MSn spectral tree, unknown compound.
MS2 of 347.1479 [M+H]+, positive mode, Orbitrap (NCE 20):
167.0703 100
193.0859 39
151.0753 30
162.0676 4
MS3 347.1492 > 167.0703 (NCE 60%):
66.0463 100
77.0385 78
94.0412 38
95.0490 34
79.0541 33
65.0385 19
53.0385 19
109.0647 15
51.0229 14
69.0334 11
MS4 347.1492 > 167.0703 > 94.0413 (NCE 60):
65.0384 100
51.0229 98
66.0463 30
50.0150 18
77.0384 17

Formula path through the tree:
C19H23O6+ -(C10H12O3)-> C9H11O3+ -(C3H5O2)-> C6H6O+
{"formula": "C19H22O6", "name": "Catechin tetramethylether", "smiles": "COc1cc(OC)c2c(c1)OC(c1ccc(OC)c(OC)c1)C(O)C2"}
